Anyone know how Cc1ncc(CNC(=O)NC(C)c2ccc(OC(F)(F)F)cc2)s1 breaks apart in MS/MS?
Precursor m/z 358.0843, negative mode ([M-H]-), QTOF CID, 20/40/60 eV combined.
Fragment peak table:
m/z         Abundance %
127.0336    100
111.9853    42
84.9920     33
358.0833    33
230.0444    24
98.0067     17
259.0690    15
86.0091     14
111.9885    9
230.0508    9
93.0462     6
125.0167    4
259.0744    4
161.0231    4
Ion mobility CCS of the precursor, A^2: 182.1
